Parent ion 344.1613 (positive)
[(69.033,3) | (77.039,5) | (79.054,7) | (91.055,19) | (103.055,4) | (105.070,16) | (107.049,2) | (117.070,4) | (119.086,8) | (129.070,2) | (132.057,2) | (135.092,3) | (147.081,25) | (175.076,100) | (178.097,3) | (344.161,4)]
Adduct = [M+H]+
Candidate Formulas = C13H24F3N3O2S (-0.3 ppm), C18H21N3O4 (+2.4 ppm), C16H26FN3S2 (-3.5 ppm), C17H24F2NO2P (+8.0 ppm), C15H31ClFNS2 (-8.8 ppm); 50 CHNOPSFCl formulas within 10 ppm
Formula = C18H21N3O4
Fragments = 175.076 C11H11O2+, 147.081 C10H11O+, 119.086 C9H11+, 105.070 C8H9+, 91.055 C7H7+
Smiles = Cc1nnc(C2CN(C(=O)c3cc(C4CC4)oc3C3CC3)CCO2)o1
Instrument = Bruker timsTOF Pro 2
Collision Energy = stepped 20/40/60 eV
Ccs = 183.3
